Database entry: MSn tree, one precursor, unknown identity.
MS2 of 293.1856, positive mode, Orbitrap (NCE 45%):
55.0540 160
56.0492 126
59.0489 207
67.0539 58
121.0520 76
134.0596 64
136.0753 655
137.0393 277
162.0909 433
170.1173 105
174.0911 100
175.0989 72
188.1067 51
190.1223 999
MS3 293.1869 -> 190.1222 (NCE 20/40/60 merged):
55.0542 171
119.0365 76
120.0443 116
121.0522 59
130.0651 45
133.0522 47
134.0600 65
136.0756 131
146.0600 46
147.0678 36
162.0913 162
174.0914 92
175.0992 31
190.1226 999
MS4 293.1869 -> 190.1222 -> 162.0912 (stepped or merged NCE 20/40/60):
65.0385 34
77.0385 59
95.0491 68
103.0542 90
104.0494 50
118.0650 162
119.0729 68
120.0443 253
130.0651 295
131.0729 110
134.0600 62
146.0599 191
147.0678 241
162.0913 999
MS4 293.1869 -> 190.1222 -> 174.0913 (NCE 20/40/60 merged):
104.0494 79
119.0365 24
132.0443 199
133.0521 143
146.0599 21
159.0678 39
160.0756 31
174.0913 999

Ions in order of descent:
C16H25N2O3+ -(C4H9NO2)-> C12H16NO+ -(C2H4)-> C10H12NO+
C16H25N2O3+ -(C4H9NO2)-> C12H16NO+ -(CH4)-> C11H12NO+
{"adduct": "[M+H]+", "formula": "C16H24N2O3", "smiles": "COc1ccccc1N1CCC(NC(=O)C(C)OC)CC1"}
